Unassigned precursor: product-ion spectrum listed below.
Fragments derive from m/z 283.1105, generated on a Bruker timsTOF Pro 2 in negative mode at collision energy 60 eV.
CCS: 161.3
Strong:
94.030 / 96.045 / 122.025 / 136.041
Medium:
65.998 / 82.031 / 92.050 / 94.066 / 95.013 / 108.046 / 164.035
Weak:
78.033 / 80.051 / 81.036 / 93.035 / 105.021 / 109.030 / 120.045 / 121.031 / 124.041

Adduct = [M-H]-
Formula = C13H17FN2O4
Smiles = FC1CC(CO)N(C(=O)Cn2c(C)cc(O)cc2=O)C1
